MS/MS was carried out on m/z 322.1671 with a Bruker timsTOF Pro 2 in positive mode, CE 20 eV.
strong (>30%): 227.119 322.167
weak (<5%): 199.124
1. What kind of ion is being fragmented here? [M+H]+
2. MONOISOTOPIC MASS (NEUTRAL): 321.1590
3. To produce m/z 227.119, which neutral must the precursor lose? C4H5N3
4. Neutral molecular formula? C18H19N5O
5. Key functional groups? amide, tertiary amine, nitrile, benzene ring, piperidine, pyrimidine
6. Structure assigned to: 1-[(3-cyanophenyl)methyl]-N-(pyrimidin-2-yl)piperidine-4-carboxamide
7. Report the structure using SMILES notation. N#Cc1cccc(CN2CCC(C(=O)Nc3ncccn3)CC2)c1
